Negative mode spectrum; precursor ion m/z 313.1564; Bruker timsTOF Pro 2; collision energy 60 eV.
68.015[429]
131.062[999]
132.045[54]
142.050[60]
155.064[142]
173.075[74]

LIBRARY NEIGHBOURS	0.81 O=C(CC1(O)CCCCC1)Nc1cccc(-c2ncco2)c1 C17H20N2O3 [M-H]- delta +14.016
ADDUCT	[M-H]-
FORMULA	C18H22N2O3
SMILES	Cc1ccc(-c2ncco2)cc1NC1CCC(CC(=O)O)CC1
